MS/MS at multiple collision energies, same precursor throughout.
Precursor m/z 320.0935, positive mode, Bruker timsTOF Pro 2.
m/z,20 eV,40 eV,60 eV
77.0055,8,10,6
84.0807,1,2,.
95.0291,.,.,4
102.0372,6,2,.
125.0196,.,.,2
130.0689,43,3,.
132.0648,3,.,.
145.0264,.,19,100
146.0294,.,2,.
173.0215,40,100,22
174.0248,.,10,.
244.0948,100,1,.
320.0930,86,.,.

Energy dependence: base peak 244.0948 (C12H13F3NO+) at low CE -> 145.0264 (C7H4F3+) at high CE.
Ion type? [M+H]+
Major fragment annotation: 244.0948 C12H13F3NO+; 173.0215 C8H4F3O+; 145.0264 C7H4F3+; 130.0689 C6H12NS+; 77.0055 C2H5OS+
What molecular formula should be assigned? C14H16F3NO2S
Putative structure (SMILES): c1cc(C(=O)N2CCS(=O)C(C)(C)C2)cc(C(F)(F)F)c1
